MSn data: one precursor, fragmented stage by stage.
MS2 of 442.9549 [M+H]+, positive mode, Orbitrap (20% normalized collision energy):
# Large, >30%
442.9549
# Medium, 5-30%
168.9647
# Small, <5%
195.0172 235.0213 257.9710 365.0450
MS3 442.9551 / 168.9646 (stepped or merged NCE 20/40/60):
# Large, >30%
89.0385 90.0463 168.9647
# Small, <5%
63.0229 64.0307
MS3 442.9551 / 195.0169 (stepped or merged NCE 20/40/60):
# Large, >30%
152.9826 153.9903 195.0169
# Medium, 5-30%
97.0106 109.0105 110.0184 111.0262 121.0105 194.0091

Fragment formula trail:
C16H16BrN2O2S3+, minus C9H10N2O2S3 gives C7H6Br+
C16H16BrN2O2S3+, minus C7H7BrNO2S gives C9H9NS2+
Formula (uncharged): C16H15BrN2O2S3
Assigned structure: Cc1nc(-c2cc(S(=O)(=O)NCc3ccc(Br)cc3)c(C)s2)cs1
